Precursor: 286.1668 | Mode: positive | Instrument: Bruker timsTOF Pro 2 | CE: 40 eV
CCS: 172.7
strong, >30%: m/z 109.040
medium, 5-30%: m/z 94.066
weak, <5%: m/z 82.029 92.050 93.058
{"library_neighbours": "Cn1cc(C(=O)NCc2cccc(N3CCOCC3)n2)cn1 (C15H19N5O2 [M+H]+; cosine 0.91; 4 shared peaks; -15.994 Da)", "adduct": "[M+H]+", "neutral_mass": "285.1590", "candidate_formulas": "C15H19N5O (+2.0 ppm), C10H25FN3O3P (-7.8 ppm), C11H25ClFN3O2 (-8.4 ppm), C9H24ClN5O3 (+9.7 ppm); 15 CHNOPSFCl formulas within 10 ppm", "formula": "C15H19N5O", "smiles": "Cn1cc(C(=O)N2CCN(Cc3cccnc3)CC2)cn1"}
